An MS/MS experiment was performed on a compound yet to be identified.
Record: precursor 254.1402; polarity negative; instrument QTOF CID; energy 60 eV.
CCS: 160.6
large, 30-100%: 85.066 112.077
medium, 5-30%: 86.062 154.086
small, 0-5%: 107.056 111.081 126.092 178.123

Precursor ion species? [M-H]-
From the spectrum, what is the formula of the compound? C13H21NO4
Give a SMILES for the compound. C1C2CC(C(=O)O)CC2C1NC(=O)C(C)(C)CO
